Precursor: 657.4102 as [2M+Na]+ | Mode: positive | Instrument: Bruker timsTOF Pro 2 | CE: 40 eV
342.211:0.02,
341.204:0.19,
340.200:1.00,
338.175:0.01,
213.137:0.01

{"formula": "C18H27N3O2", "fragments": "340.200 C18H27N3NaO2+", "smiles": "CC1COCC1NC(=O)N1CCC(CN)(c2ccccc2)CC1"}
